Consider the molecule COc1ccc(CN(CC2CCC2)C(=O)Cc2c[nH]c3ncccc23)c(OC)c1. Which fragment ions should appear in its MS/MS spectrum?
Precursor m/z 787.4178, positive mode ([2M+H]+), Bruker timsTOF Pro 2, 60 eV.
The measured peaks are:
Dominant, 30-100%: 151.076 [C9H11O2+] 394.213 [C23H28N3O3+]
Intermediate, 5-30%: 159.056 [C9H7N2O+]
Minor, 0-5%: 98.096 [C6H12N+] 121.065 [C8H9O+] 131.061 [C8H7N2+] 256.147 [C15H18N3O+]
